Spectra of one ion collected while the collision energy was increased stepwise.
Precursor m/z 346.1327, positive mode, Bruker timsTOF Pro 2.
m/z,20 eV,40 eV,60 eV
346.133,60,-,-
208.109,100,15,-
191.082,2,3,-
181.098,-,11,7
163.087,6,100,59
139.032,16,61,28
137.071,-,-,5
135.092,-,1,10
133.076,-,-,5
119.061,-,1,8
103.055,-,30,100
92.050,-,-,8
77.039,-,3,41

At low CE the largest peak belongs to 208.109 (C10H14N3O2+); by high CE, 103.055 (C8H7+) is largest.
Adduct: [M+H]+. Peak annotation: 208.109 C10H14N3O2+, 163.087 C9H11N2O+, 139.032 C8H8Cl+, 103.055 C8H7+, 77.039 C6H5+. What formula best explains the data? C18H20ClN3O2. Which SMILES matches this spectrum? CC(NC(=O)c1cc(N2CCOCC2)ccn1)c1cccc(Cl)c1. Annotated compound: N-[(1R)-1-(3-chlorophenyl)ethyl]-4-(morpholin-4-yl)pyridine-2-carboxamide.
